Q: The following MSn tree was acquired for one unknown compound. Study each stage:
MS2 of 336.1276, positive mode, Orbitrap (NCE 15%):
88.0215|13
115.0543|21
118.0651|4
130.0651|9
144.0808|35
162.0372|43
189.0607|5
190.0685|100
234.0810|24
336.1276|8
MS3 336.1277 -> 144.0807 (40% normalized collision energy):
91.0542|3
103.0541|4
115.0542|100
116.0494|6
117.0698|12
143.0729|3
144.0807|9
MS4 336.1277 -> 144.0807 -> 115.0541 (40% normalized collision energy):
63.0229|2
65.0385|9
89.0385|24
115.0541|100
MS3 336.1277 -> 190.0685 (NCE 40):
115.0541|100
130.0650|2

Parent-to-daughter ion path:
C18H18N5S+ -(C8H8N4S)-> C10H10N+ -(CH3N)-> C9H7+
C18H18N5S+ -(C7H6N4)-> C11H12NS+
Q: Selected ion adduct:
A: [M+H]+
Q: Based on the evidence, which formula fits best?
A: C18H17N5S
Q: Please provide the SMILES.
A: C(#Cc1ccccc1)CNCCSc1nnnn1-c1ccccc1
